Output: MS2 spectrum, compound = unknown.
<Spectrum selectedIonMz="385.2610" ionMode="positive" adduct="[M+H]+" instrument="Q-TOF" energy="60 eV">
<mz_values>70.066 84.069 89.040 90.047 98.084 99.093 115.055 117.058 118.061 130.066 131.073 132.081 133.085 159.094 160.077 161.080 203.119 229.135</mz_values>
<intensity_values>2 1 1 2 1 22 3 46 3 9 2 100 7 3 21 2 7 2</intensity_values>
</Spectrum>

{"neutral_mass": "384.2525", "precursor_ion": "C22H33N4O2+", "fragments": "203.119 C12H15N2O+; 160.077 C10H10NO+; 132.081 C9H10N+; 130.066 C9H8N+; 117.058 C8H7N+; 99.093 C5H11N2+", "formula": "C22H32N4O2", "rdbe": "9", "groups": "amide, tertiary amine, pyridine, piperazine", "smiles": "O=C(CN1CCN(C(=O)C2CCCc3cccnc32)CC1)NC1CCCCC1"}
